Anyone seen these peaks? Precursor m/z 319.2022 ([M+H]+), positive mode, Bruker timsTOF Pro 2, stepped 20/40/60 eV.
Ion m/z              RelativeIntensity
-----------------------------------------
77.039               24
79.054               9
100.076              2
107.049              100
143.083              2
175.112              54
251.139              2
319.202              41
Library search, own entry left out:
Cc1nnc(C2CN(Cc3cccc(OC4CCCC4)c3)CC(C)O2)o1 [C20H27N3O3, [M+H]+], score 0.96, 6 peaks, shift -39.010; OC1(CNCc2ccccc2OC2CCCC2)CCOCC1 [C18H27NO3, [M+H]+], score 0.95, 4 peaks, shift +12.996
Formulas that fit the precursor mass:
C18H26N2O3 (+1.8 ppm), C8H24F2N8O3 (+3.1 ppm), C16H31O4P (-3.4 ppm), C13H26F4N2O2 (+5.9 ppm), C18H26F4 (-6.7 ppm); 17 CHNOPSFCl formulas within 10 ppm
Empirical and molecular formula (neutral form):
C18H26N2O3
Proposed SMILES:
CC1CN(Cc2cccc(OC3CCCC3)c2)CC(C(N)=O)O1
Common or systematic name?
(6R)-4-{[3-(cyclopentyloxy)phenyl]methyl}-6-methylmorpholine-2-carboxamide
